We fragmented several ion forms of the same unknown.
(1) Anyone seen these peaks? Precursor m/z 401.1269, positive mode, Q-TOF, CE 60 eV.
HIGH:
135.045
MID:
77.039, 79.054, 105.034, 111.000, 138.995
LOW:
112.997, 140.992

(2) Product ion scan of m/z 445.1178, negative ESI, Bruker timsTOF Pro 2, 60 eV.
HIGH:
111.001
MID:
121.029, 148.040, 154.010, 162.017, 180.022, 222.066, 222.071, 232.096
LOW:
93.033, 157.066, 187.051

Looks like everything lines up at 400.1196 from 401.1269 as [M+H]+, 400.1196 from 445.1178 as [M+HCOO]- neutral.
- Predicted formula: C21H21ClN2O4
- Which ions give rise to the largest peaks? from the [M+H]+ precursor, 138.995 C7H4ClO+, 135.045 C8H7O2+, 105.034 C7H5O+, 79.054 C6H7+, 77.039 C6H5+
- Please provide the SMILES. c1(CNC(=O)C2CCCN(C(=O)c3ccc(Cl)cc3)C2)ccc2c(c1)OCO2
